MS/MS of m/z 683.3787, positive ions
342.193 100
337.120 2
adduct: [2M+H]+
formula: C18H23N5O2
instrument: Bruker timsTOF Pro 2
collision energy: 40 eV
ccs: 251.7
